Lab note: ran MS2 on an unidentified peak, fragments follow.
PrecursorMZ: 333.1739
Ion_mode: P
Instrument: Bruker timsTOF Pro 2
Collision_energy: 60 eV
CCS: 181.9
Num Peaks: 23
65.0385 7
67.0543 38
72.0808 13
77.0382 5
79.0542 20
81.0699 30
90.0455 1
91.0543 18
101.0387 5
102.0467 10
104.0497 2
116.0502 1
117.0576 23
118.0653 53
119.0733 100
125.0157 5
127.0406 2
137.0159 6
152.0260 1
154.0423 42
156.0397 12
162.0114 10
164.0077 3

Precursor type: [M+H]+. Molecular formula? C19H25ClN2O. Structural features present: amide, tertiary amine, benzene ring, pyrrolidine, aryl chloride. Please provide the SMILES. O=C(CC1C=CCC1)NCC(c1cccc(Cl)c1)N1CCCC1.
